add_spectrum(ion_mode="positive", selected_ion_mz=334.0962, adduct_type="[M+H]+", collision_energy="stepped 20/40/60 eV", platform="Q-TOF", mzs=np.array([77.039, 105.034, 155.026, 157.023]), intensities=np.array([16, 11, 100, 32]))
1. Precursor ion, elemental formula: C16H17ClN3O3+
2. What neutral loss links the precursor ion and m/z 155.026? C8H9N3O2
3. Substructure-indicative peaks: 77.039 = phenyl
4. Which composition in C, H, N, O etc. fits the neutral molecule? C16H16ClN3O3
5. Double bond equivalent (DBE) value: 10
6. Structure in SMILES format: [nH]1c(C2CC2)nc(C(=O)NCc2ccc(OC)c(Cl)c2)cc1=O
